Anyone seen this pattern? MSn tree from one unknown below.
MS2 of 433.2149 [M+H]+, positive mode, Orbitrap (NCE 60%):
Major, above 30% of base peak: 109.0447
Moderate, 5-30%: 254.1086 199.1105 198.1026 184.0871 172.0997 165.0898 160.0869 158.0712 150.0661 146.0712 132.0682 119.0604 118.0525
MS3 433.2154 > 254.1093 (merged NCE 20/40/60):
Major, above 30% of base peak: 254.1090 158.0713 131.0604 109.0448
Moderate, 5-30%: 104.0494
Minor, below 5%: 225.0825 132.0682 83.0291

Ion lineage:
C24H26FN6O+ -(C9H13N3O)-> C15H13FN3+
Molecular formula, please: C24H25FN6O
Which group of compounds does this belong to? Organoheterocyclic compounds > Benzimidazoles
Molecule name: Mizolastine
Structure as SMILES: CN(c1nccc(=O)[nH]1)C1CCN(c2nc3ccccc3n2Cc2ccc(F)cc2)CC1
